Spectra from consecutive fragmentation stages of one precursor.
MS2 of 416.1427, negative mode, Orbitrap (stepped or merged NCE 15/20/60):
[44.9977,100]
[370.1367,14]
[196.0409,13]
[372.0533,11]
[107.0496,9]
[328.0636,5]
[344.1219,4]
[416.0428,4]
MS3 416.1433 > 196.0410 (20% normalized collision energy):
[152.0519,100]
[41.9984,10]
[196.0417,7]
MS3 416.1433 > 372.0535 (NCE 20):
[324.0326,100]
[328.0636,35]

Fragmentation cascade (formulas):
C21H20F2N3O4- -(FH11N)-> C21H9FN2O4-
Q: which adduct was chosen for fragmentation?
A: [M+HCOO]-
Q: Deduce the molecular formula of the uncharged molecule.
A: C20H19F2N3O2
Q: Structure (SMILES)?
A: O=C(NC1CCN(c2ccccc2F)C1=O)N1CCc2cc(F)ccc2C1
